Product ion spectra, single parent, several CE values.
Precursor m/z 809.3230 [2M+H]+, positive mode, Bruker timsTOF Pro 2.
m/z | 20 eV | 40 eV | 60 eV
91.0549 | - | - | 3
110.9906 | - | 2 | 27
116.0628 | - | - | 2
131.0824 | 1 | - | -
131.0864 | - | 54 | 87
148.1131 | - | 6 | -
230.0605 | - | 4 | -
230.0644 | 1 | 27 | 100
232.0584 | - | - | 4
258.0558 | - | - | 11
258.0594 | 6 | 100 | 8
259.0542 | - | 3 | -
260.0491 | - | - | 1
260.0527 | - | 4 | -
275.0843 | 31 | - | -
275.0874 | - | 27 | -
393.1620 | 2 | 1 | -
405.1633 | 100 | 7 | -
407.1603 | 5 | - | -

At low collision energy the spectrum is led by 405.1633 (C24H25N2O2S+); at high energy, 230.0644 (C13H12NOS+) takes over.
{"fragments": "405.1633 C24H25N2O2S+; 258.0594 C14H12NO2S+; 230.0644 C13H12NOS+; 131.0864 C10H11+; 110.9906 C5H3OS+", "formula": "C24H24N2O2S", "smiles": "O=C(NC(Cc1ccccc1)C(=O)NC1CCCc2ccccc21)c1cccs1", "name": "3-phenyl-N-(1,2,3,4-tetrahydronaphthalen-1-yl)-2-[(thiophen-2-yl)formamido]propanamide"}
